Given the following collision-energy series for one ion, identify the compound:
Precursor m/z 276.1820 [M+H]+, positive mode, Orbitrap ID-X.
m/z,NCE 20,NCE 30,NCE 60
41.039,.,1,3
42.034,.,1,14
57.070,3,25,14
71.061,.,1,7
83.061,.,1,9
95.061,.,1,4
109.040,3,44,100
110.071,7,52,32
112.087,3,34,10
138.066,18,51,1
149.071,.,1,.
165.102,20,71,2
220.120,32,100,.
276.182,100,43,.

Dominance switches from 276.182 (C14H22N5O+) to 109.040 (C5H5N2O+) across the collision energy range.
Question: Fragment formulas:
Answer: 220.120 C10H14N5O+, 165.102 C9H13N2O+, 138.066 C6H8N3O+, 112.087 C5H10N3+, 110.071 C5H8N3+, 109.040 C5H5N2O+, 57.070 C4H9+, 42.034 C2H4N+
Question: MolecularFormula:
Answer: C14H21N5O
Question: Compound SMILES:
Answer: Cc1c(C(=O)N(C)c2cnn(C)c2)cnn1CC(C)C
